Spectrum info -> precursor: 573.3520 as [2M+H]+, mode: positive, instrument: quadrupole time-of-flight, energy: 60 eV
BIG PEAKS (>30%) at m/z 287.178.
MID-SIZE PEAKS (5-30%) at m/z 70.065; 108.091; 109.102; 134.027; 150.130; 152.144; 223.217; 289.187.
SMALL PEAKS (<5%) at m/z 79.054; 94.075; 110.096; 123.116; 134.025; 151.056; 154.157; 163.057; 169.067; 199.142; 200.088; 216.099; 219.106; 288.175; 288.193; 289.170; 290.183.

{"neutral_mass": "286.1715", "formula": "C14H26N2O2S", "fragments": "287.178 C14H27N2O2S+; 152.144 C10H18N+; 134.027 C4H8NO2S+", "diagnostic_ions": "70.065 = pyrrolinium (proline/pyrrolidine immonium)", "rdbe": "3", "groups": "sulfonamide; piperidine; pyrrolidine", "smiles": "O=S(=O)(N1CCCC1)N1CCC2(CCCCC2)CC1"}
